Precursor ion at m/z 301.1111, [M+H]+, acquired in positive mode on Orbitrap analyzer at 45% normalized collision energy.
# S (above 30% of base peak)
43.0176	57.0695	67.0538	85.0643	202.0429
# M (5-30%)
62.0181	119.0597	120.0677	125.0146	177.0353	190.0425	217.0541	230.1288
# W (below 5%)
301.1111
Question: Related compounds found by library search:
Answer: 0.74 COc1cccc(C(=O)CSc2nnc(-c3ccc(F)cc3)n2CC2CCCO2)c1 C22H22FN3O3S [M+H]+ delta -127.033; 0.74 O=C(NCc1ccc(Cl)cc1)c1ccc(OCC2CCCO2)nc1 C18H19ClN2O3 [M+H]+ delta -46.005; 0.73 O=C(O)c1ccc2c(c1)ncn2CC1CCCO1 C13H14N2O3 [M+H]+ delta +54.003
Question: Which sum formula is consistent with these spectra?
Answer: C15H16N4OS
Question: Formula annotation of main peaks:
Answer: 85.0643 C5H9O+; 67.0538 C5H7+; 43.0176 C2H3O+
Question: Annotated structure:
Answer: N#CCSc1nc(NCC2CCCO2)c2ccccc2n1
